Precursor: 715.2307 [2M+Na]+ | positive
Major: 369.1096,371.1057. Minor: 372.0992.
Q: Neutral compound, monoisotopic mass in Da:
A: 346.1197
Q: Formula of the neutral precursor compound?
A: C17H19ClN4O2
Q: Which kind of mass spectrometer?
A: Bruker timsTOF Pro 2
Q: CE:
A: stepped 20/40/60 eV
Q: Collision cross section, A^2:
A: 252.8
